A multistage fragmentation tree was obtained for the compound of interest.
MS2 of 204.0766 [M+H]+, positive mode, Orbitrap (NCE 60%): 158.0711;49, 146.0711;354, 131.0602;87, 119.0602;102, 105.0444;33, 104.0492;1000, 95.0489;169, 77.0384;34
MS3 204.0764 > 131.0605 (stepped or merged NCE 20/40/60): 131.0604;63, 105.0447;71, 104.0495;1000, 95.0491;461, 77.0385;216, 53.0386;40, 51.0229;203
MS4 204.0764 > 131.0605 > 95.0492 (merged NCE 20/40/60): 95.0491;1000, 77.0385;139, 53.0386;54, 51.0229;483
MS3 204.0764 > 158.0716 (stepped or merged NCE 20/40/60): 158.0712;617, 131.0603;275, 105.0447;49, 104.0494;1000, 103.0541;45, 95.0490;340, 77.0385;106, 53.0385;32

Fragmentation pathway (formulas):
C10H10N3O2+ -(CH2O2)-> C9H8N3+
Assigned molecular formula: C10H9N3O2
In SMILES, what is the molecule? O=C(O)Cn1cnc(-c2ccccc2)n1
